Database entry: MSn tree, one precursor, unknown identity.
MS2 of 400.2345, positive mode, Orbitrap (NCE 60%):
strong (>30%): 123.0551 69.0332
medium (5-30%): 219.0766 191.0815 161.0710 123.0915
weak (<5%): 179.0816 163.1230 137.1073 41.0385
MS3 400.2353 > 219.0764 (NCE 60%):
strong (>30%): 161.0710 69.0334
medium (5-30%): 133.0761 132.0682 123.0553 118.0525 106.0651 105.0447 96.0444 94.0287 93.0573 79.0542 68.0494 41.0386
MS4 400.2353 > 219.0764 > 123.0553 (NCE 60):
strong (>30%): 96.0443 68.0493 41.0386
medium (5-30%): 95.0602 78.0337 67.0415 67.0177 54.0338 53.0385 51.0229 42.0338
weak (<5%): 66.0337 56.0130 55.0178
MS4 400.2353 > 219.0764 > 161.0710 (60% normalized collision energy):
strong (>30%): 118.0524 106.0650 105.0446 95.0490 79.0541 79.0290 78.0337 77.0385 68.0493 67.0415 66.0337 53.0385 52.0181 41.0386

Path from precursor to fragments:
C21H30N5O3+ -(C10H19N3)-> C11H11N2O3+ -(C5H4O2)-> C6H7N2O+
C21H30N5O3+ -(C10H19N3)-> C11H11N2O3+ -(C2H2O2)-> C9H9N2O+
1. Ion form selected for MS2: [M+H]+
2. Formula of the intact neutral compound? C21H29N5O3
3. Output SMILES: Cn1nc(C)c(CCCN(C)C(=O)COc2ccc(NC(=O)C3CC3)cn2)c1C
4. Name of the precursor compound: N-[6-({METHYL[3-(1,3,5-TRIMETHYL-1H-PYRAZOL-4-YL)PROPYL]CARBAMOYL}METHOXY)PYRIDIN-3-YL]CYCLOPROPANECARBOXAMIDE
